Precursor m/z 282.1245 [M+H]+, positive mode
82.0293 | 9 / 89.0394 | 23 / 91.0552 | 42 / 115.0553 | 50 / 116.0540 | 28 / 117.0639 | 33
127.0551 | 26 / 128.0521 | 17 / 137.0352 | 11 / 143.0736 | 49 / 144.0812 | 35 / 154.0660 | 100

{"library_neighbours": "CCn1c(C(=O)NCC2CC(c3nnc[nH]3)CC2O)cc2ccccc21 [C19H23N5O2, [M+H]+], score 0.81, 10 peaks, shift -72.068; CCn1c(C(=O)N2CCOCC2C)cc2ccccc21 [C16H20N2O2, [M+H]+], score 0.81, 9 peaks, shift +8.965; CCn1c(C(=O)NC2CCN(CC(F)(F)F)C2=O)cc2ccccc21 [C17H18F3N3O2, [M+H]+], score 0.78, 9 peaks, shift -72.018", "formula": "C16H15N3O2", "fragments": "154.0660 C11H8N+, 144.0812 C10H10N+, 143.0736 C10H9N+, 137.0352 C6H5N2O2+, 127.0551 C10H7+, 115.0553 C9H7+", "rdbe": "11", "smiles": "c12ccccc1cc(C(=O)Nc1cnccc1O)n2CC", "instrument": "Bruker timsTOF Pro 2", "collision_energy": "60 eV", "ccs": "169.6"}
